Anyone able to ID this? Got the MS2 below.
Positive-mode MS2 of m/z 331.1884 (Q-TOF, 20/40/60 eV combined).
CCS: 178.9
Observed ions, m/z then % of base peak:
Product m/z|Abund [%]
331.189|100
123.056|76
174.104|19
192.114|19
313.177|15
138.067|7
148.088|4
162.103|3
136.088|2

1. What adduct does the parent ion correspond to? [M+H]+
2. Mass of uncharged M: 330.1804
3. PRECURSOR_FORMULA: C16H23N6O2+
4. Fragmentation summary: 313.177 C16H21N6O+, 192.114 C10H14N3O+, 174.104 C10H12N3+, 138.067 C6H8N3O+, 123.056 C6H7N2O+
5. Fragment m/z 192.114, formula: C10H14N3O+
6. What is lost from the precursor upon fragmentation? H2O (water) to 313.177
7. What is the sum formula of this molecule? C16H22N6O2
8. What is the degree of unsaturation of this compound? 9
9. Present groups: amide, pyrazole
10. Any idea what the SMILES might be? Cc1cn(C)nc1C(=O)NCC1CCC(c2nc(C3CC3)n[nH]2)O1
